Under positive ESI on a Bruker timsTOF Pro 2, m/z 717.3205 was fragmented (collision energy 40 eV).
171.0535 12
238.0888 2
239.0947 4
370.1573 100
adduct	[2M+Na]+
neutral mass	347.1667
formula	C18H25N3O2S
smiles	CC1CCCC(NC(=O)CS(=O)Cc2cn3ccccc3n2)C1C
